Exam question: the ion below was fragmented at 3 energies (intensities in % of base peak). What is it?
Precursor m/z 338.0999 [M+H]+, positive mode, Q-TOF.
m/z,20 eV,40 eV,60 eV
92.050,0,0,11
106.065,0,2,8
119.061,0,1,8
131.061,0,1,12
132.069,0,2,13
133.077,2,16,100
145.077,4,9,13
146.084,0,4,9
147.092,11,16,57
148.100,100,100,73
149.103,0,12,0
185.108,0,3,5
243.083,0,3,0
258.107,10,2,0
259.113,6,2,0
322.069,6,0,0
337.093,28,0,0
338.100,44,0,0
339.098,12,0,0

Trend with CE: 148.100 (C9H12N2+) dominant early, 133.077 (C8H9N2+) dominant late.
1. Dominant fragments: 337.093 C15H19N3O2S2+; 148.100 C9H12N2+; 147.092 C9H11N2+; 145.077 C9H9N2+; 133.077 C8H9N2+; 132.069 C8H8N2+; 131.061 C8H7N2+; 92.050 C6H6N+
2. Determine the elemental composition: C15H19N3O2S2
3. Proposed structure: CN1CCN(Cc2csc(CS(C)(=O)=O)n2)c2ccccc21
